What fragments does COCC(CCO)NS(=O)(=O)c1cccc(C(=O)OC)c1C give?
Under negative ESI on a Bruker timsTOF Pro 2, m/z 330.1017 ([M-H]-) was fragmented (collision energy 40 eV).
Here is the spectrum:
strong (>30%): 149.061 [C9H9O2-] 213.023 [C9H9O4S-] 228.034 [C9H10NO4S-] 268.065 [C12H14NO4S-]
medium (5-30%): 63.963 [O2S-] 64.971 [HO2S-] 86.061 [C4H8NO-] 105.059 131.050 [C9H7O-] 132.046 135.046 [C8H7O2-] 164.072 165.055 188.071 199.007 [C8H7O4S-] 254.048 330.102 [C14H20NO6S-]
weak (<5%): 79.982 [H2NO2S-] 134.037 [C8H6O2-] 163.063
